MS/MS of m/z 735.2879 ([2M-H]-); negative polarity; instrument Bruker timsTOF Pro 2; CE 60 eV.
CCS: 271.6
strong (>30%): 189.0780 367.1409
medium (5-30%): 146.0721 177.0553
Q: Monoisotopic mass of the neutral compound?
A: 368.1485
Q: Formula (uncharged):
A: C19H20N4O4
Q: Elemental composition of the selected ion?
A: C38H39N8O8-
Q: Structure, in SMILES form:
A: c1c(OC)cccc1C(CC(=O)O)NC(=O)c1cnc2cc(C)nn2c1C
